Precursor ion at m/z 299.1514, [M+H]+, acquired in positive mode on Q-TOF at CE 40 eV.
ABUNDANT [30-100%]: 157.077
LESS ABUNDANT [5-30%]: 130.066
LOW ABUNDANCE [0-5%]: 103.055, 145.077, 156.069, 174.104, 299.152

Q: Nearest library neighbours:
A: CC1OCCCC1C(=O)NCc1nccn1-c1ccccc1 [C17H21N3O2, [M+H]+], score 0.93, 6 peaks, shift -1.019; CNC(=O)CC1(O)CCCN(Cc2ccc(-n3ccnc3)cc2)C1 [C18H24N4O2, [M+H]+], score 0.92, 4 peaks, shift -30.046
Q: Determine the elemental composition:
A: C16H18N4O2
Q: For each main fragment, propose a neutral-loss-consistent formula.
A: 157.077 C10H9N2+, 130.066 C9H8N+
Q: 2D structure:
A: O=C1CC(C(=O)NCc2ccc(-n3ccnc3)cc2)CCN1
